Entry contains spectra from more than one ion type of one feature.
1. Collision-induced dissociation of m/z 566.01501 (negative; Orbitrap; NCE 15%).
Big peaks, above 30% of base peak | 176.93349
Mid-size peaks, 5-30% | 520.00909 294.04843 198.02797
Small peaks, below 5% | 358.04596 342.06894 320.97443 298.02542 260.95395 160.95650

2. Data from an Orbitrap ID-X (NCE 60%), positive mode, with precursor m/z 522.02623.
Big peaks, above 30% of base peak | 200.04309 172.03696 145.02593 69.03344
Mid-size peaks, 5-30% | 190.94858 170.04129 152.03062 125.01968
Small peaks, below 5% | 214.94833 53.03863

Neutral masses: 521.0168 from 566.01501 as [M+HCOO]-; 521.0190 from 522.02623 as [M+H]+.
Q: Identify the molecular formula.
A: C20H16Cl2F3N3O4S
Q: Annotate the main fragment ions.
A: from the [M+HCOO]- precursor, 198.02797 C8H3F3N3-, 176.93349 C6H3Cl2S-
Q: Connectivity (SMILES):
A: OCC1OC(Sc2ccc(Cl)c(Cl)c2)C(O)C(n2cc(-c3cc(F)c(F)c(F)c3)nn2)C1O
